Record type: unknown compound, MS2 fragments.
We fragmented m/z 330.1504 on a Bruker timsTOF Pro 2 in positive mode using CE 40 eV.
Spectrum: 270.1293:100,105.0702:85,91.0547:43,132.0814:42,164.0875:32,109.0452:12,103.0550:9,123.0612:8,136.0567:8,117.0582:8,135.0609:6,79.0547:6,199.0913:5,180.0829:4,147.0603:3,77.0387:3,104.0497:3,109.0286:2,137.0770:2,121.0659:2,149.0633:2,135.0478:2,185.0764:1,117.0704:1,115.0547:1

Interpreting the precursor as [M+H]+ gives M = 330.1504 - 1.0073, i.e. 329.1431 Da.
Taking C19H20FNO3 from the 45 candidates at 10 ppm (+1.2 ppm error, RDBE 10).
The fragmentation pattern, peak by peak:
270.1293 C17H17FNO+, loss of C2H4O2
164.0875 C10H11FN+, loss of C9H10O3
136.0567 C8H7FN+, loss of C11H14O3
135.0609 C9H8F+, loss of C10H13NO3
123.0612 C8H8F+, loss of C11H13NO3
109.0452 C7H6F+, loss of C12H15NO3; fluorobenzyl
105.0702 C8H9+, loss of C11H12FNO3
91.0547 C7H7+, loss of C12H14FNO3; benzyl/tropylium
79.0547 C6H7+, loss of C13H14FNO3
These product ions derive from O=C(C(OC)c1ccccc1)N1CCOC(c2cccc(F)c2)C1, molecular formula C19H20FNO3.
